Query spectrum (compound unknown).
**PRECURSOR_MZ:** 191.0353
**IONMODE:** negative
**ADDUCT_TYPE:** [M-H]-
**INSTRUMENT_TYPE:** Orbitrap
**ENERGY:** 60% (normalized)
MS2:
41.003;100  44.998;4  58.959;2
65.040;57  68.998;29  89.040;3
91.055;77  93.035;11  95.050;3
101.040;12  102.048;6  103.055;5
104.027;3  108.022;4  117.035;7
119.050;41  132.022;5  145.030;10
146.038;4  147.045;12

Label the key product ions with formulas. 91.055 C7H7-, 65.040 C5H5-, 41.003 C2HO-
Fragment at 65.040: C5H5-
Composition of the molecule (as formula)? C10H8O4
Which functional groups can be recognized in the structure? carboxylic acid, phenol, benzene ring
Report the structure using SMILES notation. O=C(O)C1=Cc2cccc(O)c2OC1
Known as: 8-hydroxy-2H-chromene-3-carboxylic acid
